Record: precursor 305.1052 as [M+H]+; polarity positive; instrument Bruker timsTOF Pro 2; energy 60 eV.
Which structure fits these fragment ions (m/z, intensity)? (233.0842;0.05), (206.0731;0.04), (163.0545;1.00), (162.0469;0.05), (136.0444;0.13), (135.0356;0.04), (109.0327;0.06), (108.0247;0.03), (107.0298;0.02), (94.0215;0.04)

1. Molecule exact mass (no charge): 304.0972
2. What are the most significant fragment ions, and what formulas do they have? 233.0842 C11H10FN4O+, 162.0469 C8H5FN3+, 109.0327 C6H4FN+, 94.0215 C6H3F+
3. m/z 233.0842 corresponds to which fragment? C11H10FN4O+
4. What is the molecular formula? C14H13FN4O3
5. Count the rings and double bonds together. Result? 10
6. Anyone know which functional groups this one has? carboxylic acid, amide, benzene ring, aryl fluoride
7. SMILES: O=C(NC1CC(C(=O)O)C1)c1ccc(-n2cncn2)c(F)c1
